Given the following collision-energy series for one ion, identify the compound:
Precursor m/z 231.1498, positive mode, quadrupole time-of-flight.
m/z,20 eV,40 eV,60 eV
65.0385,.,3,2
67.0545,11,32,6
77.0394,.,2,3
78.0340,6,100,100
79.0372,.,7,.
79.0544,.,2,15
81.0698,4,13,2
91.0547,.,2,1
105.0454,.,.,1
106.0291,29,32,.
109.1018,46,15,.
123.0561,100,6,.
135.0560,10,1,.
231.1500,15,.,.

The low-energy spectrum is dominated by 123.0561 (C6H7N2O+), the high-energy spectrum by 78.0340 (C5H4N+).
adduct: [M+H-H2O]+
fragments: 135.0560 C7H7N2O+; 123.0561 C6H7N2O+; 109.1018 C8H13+; 106.0291 C6H4NO+; 81.0698 C6H9+; 79.0544 C6H7+; 78.0340 C5H4N+; 67.0545 C5H7+
formula: C14H20N2O2
smiles: c1(C(=O)NCC2(O)CCCCCC2)ccccn1
